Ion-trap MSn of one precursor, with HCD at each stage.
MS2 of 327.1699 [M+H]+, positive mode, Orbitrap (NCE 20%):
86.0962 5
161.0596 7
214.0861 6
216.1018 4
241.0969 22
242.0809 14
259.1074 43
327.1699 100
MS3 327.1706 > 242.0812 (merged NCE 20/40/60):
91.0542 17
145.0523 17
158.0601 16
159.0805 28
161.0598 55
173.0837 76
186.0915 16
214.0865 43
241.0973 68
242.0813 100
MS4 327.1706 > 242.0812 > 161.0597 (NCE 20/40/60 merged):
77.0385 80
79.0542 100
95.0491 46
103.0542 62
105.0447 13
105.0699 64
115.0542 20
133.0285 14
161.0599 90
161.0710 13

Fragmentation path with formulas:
C19H23N2O3+ -(C5H11N)-> C14H12NO3+
Formula	C19H22N2O3
Smiles	C(C(=O)NC1CCCC1)c1cc(-c2ccc3c(c2)CC(C)O3)on1
